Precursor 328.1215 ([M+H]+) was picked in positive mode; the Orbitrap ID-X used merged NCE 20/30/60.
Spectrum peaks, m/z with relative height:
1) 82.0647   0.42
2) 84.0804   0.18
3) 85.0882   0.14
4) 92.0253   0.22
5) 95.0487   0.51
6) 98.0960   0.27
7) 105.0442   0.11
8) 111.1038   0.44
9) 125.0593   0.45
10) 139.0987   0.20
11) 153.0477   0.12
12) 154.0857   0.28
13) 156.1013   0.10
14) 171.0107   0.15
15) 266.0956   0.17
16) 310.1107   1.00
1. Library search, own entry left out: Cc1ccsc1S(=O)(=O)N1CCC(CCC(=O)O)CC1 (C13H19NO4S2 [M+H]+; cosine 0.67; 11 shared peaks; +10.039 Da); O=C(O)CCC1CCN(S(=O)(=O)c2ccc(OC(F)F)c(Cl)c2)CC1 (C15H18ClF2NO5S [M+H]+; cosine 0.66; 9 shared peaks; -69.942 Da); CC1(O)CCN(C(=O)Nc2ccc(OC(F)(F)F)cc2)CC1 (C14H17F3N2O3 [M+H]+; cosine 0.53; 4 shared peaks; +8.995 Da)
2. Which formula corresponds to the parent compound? C15H21NO5S
3. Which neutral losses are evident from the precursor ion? H2O (water) to 310.1107
4. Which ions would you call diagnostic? 84.0804 = tetrahydropyridinium (piperidine type)
5. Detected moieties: carboxylic acid, methoxy, sulfonamide, benzene ring, piperidine
6. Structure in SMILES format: COc1cccc(S(=O)(=O)N2CCC(CCC(=O)O)CC2)c1
